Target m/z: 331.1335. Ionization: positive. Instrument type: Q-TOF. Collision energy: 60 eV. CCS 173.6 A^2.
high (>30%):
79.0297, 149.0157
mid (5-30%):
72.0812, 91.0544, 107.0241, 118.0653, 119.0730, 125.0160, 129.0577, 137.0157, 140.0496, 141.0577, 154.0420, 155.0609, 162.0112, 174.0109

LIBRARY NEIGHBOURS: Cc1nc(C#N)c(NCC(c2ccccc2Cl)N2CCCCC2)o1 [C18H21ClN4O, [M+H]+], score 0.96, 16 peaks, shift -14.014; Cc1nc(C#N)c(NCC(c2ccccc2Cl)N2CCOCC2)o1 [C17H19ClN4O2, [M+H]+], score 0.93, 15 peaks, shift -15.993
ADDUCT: [M+H]+
CANDIDATE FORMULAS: C17H19ClN4O (+4.5 ppm), C16H20F2O5 (-5.0 ppm), C17H27ClS2 (+5.9 ppm), C15H23O6P (+9.1 ppm); 62 CHNOPSFCl formulas within 10 ppm
FORMULA: C17H19ClN4O
PRECURSOR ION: C17H20ClN4O+
DIAGNOSTIC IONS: 125.0160 = chlorobenzyl
GROUPS: tertiary amine, nitrile, benzene ring, pyrrolidine, aryl chloride
SMILES: Cc1nc(C#N)c(NCC(c2ccccc2Cl)N2CCCC2)o1
